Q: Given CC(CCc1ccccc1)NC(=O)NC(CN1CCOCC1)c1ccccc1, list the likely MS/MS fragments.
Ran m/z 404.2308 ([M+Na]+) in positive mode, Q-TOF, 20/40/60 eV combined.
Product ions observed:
91.054  85 = C7H7+
171.089  46 = C9H12N2Na+
171.097  19
171.100  22 = C7H13N3O2+
192.146  5 = C9H19N3Na+
226.099  4
229.129  18 = C12H18N2NaO+
238.120  3
248.083  3
255.111  11 = C13H16N2NaO2+
313.118  9
404.225  100
CCS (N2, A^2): 198.7
